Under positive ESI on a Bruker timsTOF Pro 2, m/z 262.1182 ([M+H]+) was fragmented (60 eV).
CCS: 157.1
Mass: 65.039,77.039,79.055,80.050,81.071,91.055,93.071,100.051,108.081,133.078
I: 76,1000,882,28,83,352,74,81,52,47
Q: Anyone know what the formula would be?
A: C13H15N3O3
Q: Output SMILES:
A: CCc1nc(CN2C(=O)C3CC=CCC3C2=O)no1
